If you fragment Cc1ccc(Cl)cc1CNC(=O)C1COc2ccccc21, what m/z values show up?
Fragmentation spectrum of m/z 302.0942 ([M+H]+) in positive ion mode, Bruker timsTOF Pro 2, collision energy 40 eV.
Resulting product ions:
77.0394:45 91.0546:35 103.0545:154 104.0620:52 119.0494:49 139.0314:999
